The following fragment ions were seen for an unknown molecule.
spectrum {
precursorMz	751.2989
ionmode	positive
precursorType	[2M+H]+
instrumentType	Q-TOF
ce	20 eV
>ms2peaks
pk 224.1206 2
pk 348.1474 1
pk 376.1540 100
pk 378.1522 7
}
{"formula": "C18H22ClN5O2", "smiles": "NC(=O)Cn1cc(C(=O)NCC2(c3cccc(Cl)c3)CCCCC2)nn1"}
